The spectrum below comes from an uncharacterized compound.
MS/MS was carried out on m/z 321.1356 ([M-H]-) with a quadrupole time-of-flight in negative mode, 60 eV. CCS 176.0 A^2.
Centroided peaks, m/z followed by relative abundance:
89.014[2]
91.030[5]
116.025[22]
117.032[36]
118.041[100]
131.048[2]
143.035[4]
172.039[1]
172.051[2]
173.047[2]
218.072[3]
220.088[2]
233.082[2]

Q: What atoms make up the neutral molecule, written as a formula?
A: C18H18N4O2
Q: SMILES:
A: O=C(c1ccc2nc[nH]c2n1)N1CCCOC(c2ccccc2)C1
